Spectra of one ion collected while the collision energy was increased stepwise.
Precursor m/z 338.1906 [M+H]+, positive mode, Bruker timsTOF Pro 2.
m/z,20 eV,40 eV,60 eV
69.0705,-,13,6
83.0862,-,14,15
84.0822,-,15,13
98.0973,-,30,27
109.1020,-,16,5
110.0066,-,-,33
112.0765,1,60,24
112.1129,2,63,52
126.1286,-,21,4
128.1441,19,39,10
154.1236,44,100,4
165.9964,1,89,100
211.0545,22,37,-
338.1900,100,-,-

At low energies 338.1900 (C17H28N3O2S+) dominates the spectrum; 165.9964 (C7H4NO2S+) does so at high energies.
{"fragments": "165.9964 C7H4NO2S+, 154.1236 C9H16NO+, 128.1441 C8H18N+, 126.1286 C8H16N+, 112.1129 C7H14N+, 112.0765 C6H10NO+, 110.0066 C5H4NS+, 109.1020 C8H13+", "formula": "C17H27N3O2S", "smiles": "C(C)(C)C1CCN(C(=O)Nc2cc(C(=O)NCC)sc2C)CC1"}
